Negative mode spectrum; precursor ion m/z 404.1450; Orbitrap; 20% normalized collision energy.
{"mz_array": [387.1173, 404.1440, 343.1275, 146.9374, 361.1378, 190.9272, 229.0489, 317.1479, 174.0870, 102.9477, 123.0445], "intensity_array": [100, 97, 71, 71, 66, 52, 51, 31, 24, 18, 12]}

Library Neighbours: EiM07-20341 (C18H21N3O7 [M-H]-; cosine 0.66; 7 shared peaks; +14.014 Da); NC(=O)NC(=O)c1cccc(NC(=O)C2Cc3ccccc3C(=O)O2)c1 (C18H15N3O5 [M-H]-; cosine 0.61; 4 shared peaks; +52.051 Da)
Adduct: [M-H]-
Formula: C19H23N3O7
Fragments: 387.1173 C19H19N2O7-, 361.1378 C18H21N2O6-, 343.1275 C18H19N2O5-
Class: Organic acids and derivatives > Carboxylic acids and derivatives > Amino acids, peptides, and analogues
Name: EiM07-28518
Smiles: Cc1cc(O)c2c(C)c(CC(=O)NC(CCCNC(N)=O)C(=O)O)c(=O)oc2c1
